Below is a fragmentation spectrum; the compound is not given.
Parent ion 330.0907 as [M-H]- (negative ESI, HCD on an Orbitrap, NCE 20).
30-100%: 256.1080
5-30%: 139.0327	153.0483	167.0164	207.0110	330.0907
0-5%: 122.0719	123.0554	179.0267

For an [M-H]- ion, the uncharged species has mass 330.0907 + 1.0073 = 331.0980 Da.
Considering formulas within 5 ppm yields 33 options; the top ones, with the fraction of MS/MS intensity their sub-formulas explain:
C10H18N7O2PS -0.2 ppm, 92%
C11H17F4N3O2S +0.7 ppm, 92%
C11H18ClN7OS -0.7 ppm, 100%
C16H17N3O3S -3.3 ppm, 100%
C8H19ClFN7O2S -4.1 ppm, 93%
Candidate C16H17N3O3S preferred (-3.3 ppm, RDBE 10); candidates such as C11H18ClN7OS achieve the same coverage only with more heteroatom kinds.
Fragments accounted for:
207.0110 C10H7O3S-, loss of C6H9N3
153.0483 C7H9N2S-, loss of C9H7NO3
139.0327 C6H7N2S-, loss of C10H9NO3
Which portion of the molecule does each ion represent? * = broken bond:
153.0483 *CSc1cc(C)nc(C)n1
139.0327 *Sc1cc(C)nc(C)n1
The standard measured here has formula C16H17N3O3S and structure COC(=O)c1cccc(NC(=O)CSc2cc(C)nc(C)n2)c1.
